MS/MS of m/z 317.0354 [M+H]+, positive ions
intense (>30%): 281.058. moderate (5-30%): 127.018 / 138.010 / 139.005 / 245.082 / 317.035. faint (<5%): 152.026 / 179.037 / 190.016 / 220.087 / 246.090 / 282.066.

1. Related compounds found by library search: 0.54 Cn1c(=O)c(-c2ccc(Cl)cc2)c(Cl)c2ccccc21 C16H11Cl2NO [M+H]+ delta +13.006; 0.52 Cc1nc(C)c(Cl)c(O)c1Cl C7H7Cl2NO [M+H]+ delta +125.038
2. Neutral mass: 316.0283
3. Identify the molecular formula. C15H10Cl2N4
4. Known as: N-(3-chlorophenyl)-4-(2-chloropyridin-4-yl)pyrimidin-2-amine
5. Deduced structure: Clc1cccc(Nc2nccc(-c3ccnc(Cl)c3)n2)c1
6. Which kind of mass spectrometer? Orbitrap ID-X
7. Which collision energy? NCE 60%
